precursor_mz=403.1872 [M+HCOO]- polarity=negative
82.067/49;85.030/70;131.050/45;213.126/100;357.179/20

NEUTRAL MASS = 358.1893
CANDIDATE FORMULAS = C20H26N2O4 (-0.7 ppm), C12H28ClFN6O3 (-1.5 ppm), C18H23FN6O (-7.7 ppm), C20H26F4O (-8.3 ppm); 54 CHNOPSFCl formulas within 10 ppm
FORMULA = C20H26N2O4
FRAGMENTS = 357.179 C20H25N2O4-, 213.126 C10H17N2O3-, 131.050 C9H7O-, 85.030 C4H5O2-, 82.067 C5H8N-
SMILES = Cc1oc2ccccc2c1CNC(=O)N1CC(C)(C)OC2(CCOC2)C1
INSTRUMENT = Bruker timsTOF Pro 2
COLLISION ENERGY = 40 eV
CCS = 196.1
